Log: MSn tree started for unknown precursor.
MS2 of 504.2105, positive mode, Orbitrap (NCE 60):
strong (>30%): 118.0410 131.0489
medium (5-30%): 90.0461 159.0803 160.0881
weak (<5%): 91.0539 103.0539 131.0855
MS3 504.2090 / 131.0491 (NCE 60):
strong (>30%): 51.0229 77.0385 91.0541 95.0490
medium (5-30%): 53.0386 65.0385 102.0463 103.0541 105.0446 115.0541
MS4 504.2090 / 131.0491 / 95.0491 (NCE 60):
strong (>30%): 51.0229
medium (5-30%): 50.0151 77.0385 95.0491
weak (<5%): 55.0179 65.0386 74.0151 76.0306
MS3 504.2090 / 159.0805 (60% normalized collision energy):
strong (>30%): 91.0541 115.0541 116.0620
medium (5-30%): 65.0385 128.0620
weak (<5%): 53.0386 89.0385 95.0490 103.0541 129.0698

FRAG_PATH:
C26H29F3N3O4+, minus C17H22F3N3O3 gives C9H7O+, minus C3 gives C6H7O+
C26H29F3N3O4+, minus C15H18F3N3O3 gives C11H11O+
{"adduct": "[M+H]+", "formula": "C26H28F3N3O4", "smiles": "CCCC(Oc1cc(C)c(-n2cc(C(F)(F)F)cn2)c(C)c1)c1ccc(C(=O)NCCC(=O)O)cc1", "name": "glucagon receptor antagonists-4"}
